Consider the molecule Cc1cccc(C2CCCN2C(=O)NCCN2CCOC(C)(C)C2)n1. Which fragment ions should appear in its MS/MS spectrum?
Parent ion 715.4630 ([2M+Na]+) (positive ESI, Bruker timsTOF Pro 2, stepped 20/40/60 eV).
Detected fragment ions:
**BIG PEAKS (> 30 %)** 369.2260 [C19H30N4NaO2+]
**MID-SIZE PEAKS (5–30 %)** 185.1059 [C10H14N2Na+] 185.1088
**SMALL PEAKS (≤ 5 %)** 99.0431 186.1042 [C11H12N3+] 207.1113 [C9H16N2NaO2+] 207.1156
